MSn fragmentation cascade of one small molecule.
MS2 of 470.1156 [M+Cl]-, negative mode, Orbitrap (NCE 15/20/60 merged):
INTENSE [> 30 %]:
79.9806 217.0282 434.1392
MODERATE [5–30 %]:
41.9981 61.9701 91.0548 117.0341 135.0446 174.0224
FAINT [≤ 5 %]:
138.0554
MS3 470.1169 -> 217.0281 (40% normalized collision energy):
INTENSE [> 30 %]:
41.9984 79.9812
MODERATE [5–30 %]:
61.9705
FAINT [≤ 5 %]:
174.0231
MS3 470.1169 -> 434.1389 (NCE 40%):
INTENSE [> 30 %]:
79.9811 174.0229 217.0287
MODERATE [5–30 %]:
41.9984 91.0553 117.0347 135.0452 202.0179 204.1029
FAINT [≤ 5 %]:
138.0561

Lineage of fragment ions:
C20H25ClN3O6S- -(ClH)-> C20H24N3O6S-
Formula	C20H25N3O6S
Smiles	Cc1oc(C)c(S(N)(=O)=O)c1C(=O)NCC(C(=O)N1CCOCC1)c1ccccc1
